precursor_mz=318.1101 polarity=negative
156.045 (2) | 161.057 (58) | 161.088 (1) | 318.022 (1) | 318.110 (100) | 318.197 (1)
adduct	[M-H]-
formula	C16H13N7O
precursor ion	C16H12N7O-
smiles	c1(-n2cncn2)cc(NC(=O)Cn2ccc3ccccc32)ncn1
instrument	Orbitrap ID-X
collision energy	NCE 20%
